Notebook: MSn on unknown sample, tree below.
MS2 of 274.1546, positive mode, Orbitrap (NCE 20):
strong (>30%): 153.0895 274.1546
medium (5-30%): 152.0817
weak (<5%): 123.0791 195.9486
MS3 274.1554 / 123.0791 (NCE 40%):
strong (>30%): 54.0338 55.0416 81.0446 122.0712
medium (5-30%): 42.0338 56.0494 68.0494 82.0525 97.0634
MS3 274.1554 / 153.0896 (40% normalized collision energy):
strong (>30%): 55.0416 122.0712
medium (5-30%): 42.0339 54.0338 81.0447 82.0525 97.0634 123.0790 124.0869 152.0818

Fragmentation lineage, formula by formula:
C15H20N3O2+, minus C9H11O2 gives C6H9N3+
C15H20N3O2+, minus C8H9O gives C7H11N3O+
Q: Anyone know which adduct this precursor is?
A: [M+H]+
Q: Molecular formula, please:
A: C15H19N3O2
Q: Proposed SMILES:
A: CCc1ccccc1OCc1nnc2n1CCOCC2
